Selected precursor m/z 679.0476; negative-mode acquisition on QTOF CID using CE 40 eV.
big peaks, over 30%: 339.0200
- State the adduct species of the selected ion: [2M-H]-
- what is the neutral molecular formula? C14H13ClN2O4S
